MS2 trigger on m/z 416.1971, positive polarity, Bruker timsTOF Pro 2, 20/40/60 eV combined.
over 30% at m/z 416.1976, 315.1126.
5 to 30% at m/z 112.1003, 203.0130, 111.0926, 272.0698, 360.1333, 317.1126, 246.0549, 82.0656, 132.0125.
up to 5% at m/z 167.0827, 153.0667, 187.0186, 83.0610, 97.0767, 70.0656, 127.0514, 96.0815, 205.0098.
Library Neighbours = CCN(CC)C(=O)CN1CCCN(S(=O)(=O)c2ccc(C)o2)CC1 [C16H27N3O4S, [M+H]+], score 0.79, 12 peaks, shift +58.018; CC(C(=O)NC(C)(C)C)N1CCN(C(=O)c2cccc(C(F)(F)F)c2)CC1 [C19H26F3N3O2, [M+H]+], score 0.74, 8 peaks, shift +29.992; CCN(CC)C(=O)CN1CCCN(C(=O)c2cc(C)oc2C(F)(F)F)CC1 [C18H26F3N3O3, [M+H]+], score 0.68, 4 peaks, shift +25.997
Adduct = [M+H]+
Candidate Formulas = C17H27ClFN7O2 (-0.1 ppm), C19H31Cl2N5O (-1.8 ppm), C17H29N5O5S (+2.1 ppm), C23H30NO4P (-3.4 ppm); 107 CHNOPSFCl formulas within 10 ppm
Formula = C17H29N5O5S
Fragments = 315.1126 C12H19N4O4S+; 112.1003 C6H12N2+; 111.0926 C6H11N2+
Smiles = c1c(S(=O)(=O)N2CCCN(CC(=O)NC(C)(C)C)CC2)c(=O)n(C)c(=O)n1C
